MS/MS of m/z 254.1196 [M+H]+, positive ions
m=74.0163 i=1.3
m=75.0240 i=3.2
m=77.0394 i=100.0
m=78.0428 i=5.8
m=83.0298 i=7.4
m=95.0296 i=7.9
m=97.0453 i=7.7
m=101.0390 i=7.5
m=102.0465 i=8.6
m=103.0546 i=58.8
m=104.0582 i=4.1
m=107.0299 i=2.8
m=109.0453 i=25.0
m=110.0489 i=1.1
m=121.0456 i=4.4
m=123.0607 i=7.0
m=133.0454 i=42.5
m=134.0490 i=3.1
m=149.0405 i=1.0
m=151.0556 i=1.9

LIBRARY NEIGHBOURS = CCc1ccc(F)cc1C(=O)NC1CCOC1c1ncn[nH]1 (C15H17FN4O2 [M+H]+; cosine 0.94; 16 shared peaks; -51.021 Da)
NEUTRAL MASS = 253.1114
CANDIDATE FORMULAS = C13H16FNO3 (+3.6 ppm), C9H15N7S (+5.4 ppm), C7H17FN5O2P (+7.6 ppm); 15 CHNOPSFCl formulas within 10 ppm
FORMULA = C13H16FNO3
FRAGMENTS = 133.0454 C9H6F+, 109.0453 C7H6F+, 103.0546 C8H7+, 102.0465 C8H6+, 95.0296 C6H4F+
DIAGNOSTIC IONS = 109.0453 = fluorobenzyl
RDBE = 6
SMILES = C(C)c1ccc(F)cc1C(=O)NC(C)CC(=O)O
INSTRUMENT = Bruker timsTOF Pro 2
COLLISION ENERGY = 60 eV
CCS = 155.9
